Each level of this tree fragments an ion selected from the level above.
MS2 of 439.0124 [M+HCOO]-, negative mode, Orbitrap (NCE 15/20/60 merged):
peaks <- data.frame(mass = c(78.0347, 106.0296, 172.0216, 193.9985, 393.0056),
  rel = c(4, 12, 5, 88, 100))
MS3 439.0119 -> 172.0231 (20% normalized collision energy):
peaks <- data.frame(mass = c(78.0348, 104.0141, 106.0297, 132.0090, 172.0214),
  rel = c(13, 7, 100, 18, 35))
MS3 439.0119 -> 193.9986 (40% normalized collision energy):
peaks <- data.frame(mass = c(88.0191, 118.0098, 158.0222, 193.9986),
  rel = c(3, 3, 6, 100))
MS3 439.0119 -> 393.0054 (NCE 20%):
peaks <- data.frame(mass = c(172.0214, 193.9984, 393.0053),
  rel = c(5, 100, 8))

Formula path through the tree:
C16H9ClF5N2O5- -(C9H5F2NO5)-> C7H4ClF3N-
C16H9ClF5N2O5- -(CH2O2)-> C15H7ClF5N2O3-
Formula: C15H8ClF5N2O3
Smiles: C(=O)(Nc1ccc2c(c1)OC(F)(F)O2)Nc1ccc(Cl)c(C(F)(F)F)c1
